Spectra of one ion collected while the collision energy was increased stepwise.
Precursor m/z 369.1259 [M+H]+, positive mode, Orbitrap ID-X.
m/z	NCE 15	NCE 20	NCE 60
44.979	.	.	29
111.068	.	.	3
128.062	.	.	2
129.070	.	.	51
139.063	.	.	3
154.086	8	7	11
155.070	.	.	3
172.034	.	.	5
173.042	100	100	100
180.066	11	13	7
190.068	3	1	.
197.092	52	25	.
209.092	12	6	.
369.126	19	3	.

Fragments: 209.092 C10H13N2O3+, 197.092 C9H13N2O3+, 180.066 C9H10NO3+, 173.042 C11H9S+, 154.086 C8H12NO2+
Formula: C20H20N2O3S
Smiles: COc1cc(NC(=O)NCc2ccccc2-c2ccsc2)cc(OC)c1
